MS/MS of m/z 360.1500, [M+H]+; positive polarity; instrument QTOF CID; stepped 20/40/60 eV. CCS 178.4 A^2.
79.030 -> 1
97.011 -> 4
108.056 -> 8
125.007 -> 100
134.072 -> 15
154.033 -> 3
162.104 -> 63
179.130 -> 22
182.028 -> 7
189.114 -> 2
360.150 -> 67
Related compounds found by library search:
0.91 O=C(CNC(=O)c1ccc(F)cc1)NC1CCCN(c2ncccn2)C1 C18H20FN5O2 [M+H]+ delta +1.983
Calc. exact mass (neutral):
359.1416
Anyone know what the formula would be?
C17H21N5O2S
Main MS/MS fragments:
182.028 C8H8NO2S+, 179.130 C9H15N4+, 162.104 C9H12N3+, 154.033 C7H8NOS+, 134.072 C7H8N3+, 125.007 C6H5OS+, 108.056 C5H6N3+, 97.011 C5H5S+
Please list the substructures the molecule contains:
amide; piperidine; thiophene; pyrimidine
Structure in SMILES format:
C(=O)(CNC(=O)c1ccc(C)s1)NC1CCCN(c2ncccn2)C1
